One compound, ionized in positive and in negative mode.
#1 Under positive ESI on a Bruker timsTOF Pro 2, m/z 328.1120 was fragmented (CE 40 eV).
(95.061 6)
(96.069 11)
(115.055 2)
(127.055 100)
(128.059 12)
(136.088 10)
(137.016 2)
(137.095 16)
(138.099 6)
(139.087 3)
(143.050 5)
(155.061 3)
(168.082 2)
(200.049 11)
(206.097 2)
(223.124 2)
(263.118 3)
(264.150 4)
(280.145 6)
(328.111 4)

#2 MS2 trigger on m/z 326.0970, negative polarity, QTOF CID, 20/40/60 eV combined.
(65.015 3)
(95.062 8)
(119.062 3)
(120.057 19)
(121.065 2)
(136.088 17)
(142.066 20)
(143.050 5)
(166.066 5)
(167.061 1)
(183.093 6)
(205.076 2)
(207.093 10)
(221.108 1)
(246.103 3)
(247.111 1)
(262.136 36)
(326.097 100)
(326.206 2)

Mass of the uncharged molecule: 327.1047 from 328.1120 as [M+H]+; 327.1043 from 326.0970 as [M-H]-.
1. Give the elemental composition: C17H17N3O2S
2. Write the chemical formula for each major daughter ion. from the [M+H]+ precursor, 136.088 C7H10N3+; 127.055 C10H7+; 95.061 C5H7N2+
3. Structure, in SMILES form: CCc1cc(NS(=O)(=O)c2cccc3ccccc23)nc(C)n1
